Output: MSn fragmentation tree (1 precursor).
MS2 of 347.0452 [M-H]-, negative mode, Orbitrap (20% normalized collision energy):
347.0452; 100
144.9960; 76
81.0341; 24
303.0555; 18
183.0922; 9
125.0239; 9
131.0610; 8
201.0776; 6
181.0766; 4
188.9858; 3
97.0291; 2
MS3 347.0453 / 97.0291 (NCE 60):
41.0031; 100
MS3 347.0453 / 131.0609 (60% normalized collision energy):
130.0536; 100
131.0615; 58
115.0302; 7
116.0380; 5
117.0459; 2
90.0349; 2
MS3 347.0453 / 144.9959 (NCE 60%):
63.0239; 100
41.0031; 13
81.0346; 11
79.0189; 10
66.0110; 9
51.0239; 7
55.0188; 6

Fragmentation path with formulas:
C14H11N4O5S-, minus C9H6N4O3S gives C5H5O2-
C14H11N4O5S-, minus C9H6N4O2 gives C5H5O3S-
{"formula": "C14H12N4O5S", "smiles": "c1(-n2ccnn2)ccccc1NS(=O)(=O)c1cc(C(=O)O)oc1C"}
